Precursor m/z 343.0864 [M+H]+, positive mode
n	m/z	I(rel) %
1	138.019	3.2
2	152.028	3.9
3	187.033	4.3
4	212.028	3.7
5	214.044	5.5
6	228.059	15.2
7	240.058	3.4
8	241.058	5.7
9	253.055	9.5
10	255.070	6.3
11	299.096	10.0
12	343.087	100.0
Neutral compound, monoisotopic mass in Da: 342.0787
Q: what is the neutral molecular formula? C16H14N4O3S
What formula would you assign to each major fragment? 299.096 C15H15N4OS+, 255.070 C13H11N4S+, 253.055 C13H9N4S+, 214.044 C11H8N3S+, 212.028 C11H6N3S+
So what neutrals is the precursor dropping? CO2 (carbon dioxide) to 299.096
Best-matching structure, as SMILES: O=C(O)C1COCCN1c1ncnc2c(-c3ccccc3)nsc12
MS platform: Bruker timsTOF Pro 2
Energy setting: stepped 20/40/60 eV
Collision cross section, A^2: 178.2
